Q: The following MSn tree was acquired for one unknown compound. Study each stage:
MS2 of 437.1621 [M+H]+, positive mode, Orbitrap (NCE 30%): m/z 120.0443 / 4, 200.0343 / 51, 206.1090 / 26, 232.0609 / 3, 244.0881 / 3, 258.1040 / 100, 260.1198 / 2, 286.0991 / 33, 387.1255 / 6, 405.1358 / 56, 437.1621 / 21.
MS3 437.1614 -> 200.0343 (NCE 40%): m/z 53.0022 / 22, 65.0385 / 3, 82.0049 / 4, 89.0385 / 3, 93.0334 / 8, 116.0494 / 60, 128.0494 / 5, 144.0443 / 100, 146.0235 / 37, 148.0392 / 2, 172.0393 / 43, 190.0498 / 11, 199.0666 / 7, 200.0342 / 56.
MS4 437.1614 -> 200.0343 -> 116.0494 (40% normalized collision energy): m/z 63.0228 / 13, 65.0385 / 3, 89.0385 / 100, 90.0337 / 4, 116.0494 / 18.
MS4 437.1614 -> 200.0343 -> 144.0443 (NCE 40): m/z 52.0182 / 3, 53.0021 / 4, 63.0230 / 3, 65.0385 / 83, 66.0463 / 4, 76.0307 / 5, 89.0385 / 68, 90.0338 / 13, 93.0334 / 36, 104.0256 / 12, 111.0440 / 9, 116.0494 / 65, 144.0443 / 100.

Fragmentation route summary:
C23H22FN4O4+ -(C12H16FN3O)-> C11H6NO3+ -(C3O3)-> C8H6N+
C23H22FN4O4+ -(C12H16FN3O)-> C11H6NO3+ -(C2O2)-> C9H6NO+
1. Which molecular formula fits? C23H21FN4O4
2. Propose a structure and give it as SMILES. CCc1c(-c2ccc(F)cc2)nn2c1NC(=O)C2CC(=O)Nc1ccccc1C(=O)OC
